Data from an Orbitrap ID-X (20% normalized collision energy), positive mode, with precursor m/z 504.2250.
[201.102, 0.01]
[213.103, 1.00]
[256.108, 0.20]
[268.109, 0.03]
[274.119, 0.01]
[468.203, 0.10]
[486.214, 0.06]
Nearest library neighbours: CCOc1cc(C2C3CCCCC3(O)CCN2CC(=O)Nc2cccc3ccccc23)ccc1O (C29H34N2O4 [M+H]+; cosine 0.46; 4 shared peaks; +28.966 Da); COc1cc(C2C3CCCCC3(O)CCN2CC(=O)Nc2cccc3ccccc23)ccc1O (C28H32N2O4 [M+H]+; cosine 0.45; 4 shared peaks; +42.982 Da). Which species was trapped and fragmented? [M+H]+. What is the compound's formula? C27H29N5O5. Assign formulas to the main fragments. 486.214 C27H28N5O4+, 468.203 C27H26N5O3+, 268.109 C15H14N3O2+, 256.108 C14H14N3O2+, 213.103 C13H13N2O+. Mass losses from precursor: H2O (water) to 486.214; H4O2 (two waters) to 468.203. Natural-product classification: Alkaloids; Anthranilic acid alkaloids. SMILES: CC(C)C1(O)NC(=O)C(CC2(O)c3ccccc3N3C(=O)C(C)(C)NC32)n2c1nc1ccccc1c2=O. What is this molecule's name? Scequinadoline I.
